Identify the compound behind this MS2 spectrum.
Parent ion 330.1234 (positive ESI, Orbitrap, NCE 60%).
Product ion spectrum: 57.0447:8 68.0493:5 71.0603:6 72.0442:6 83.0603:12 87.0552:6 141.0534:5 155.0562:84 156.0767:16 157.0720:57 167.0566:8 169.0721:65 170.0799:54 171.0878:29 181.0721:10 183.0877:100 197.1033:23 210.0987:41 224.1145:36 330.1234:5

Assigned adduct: [M+H]+. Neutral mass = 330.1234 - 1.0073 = 329.1161 Da.
Elemental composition C12H19N5O4S (+1.1 ppm, RDBE 6), picked from 29 formulas within 5 ppm.
Interpretation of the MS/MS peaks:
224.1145 C9H14N5O2+, loss of C3H6O2S
210.0987 C8H12N5O2+, loss of C4H8O2S
197.1033 C8H13N4O2+, loss of C4H7NO2S
183.0877 C7H11N4O2+, loss of C5H9NO2S
171.0878 C6H11N4O2+, loss of C6H9NO2S
170.0799 C6H10N4O2+, loss of C6H10NO2S
169.0721 C6H9N4O2+, loss of C6H11NO2S
157.0720 C5H9N4O2+, loss of C7H11NO2S
155.0562 C5H7N4O2+, loss of C7H13NO2S
Identified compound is 2-[4-(cyclopropanesulfonyl)piperazin-1-yl]-4,6-dimethoxy-1,3,5-triazine; C12H19N5O4S; COc1nc(OC)nc(N2CCN(S(=O)(=O)C3CC3)CC2)n1
